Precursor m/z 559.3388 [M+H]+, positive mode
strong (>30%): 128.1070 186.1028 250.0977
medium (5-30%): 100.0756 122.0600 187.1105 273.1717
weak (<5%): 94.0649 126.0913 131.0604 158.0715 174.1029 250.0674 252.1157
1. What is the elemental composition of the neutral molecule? C32H42N6O3
2. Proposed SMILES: Cc1ccc(CCCO)c(NCc2ccc3nc(NCCCN4CCOCC4)n(Cc4nc(C)ccc4O)c3c2)c1
3. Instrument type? Orbitrap ID-X
4. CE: 60% (normalized)
